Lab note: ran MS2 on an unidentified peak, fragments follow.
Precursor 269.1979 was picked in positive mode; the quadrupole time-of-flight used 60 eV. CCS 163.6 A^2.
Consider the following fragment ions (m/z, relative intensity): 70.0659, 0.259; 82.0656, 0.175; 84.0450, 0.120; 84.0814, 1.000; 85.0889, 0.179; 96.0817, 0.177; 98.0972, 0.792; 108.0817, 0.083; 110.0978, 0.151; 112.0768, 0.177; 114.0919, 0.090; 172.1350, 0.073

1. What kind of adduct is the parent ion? [M+H]+
2. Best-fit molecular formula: C13H24N4O2
3. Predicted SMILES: CCn1ncnc1CN1CC(COC)OC(C)(C)C1
